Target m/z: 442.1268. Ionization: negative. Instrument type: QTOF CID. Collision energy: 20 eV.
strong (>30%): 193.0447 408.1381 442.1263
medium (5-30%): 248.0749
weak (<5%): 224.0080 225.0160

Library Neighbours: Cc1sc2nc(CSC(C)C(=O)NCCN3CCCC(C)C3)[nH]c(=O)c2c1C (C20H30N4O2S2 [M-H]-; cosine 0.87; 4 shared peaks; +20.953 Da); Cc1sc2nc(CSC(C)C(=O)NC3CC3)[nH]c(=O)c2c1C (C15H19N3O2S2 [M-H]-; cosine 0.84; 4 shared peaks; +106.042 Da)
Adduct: [M-H]-
Formula: C22H25N3O3S2
Fragments: 248.0749 C13H14NO2S-, 193.0447 C9H9N2OS-
Smiles: C1c2ccccc2CC1(CO)NC(=O)C(C)SCc1nc2sc(C)c(C)c2c(=O)[nH]1
